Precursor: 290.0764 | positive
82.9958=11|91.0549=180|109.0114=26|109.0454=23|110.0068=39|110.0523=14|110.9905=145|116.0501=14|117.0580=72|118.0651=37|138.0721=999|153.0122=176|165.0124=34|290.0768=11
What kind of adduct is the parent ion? [M+H]+. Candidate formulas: C14H12FN3OS (+2.1 ppm), C7H16ClN3O7 (+5.0 ppm), C15H13FNO2P (+8.1 ppm); 44 CHNOPSFCl formulas within 10 ppm. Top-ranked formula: C14H12FN3OS. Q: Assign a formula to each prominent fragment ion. 165.0124 C7H5N2OS+; 153.0122 C6H5N2OS+; 138.0721 C8H9FN+; 118.0651 C8H8N+. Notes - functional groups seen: aniline nitrogen, benzene ring, thiophene, aryl fluoride. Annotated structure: Cc1cccc(F)c1NCc1nnc(-c2cccs2)o1. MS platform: Bruker timsTOF Pro 2. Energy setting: stepped 20/40/60 eV. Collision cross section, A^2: 166.8.
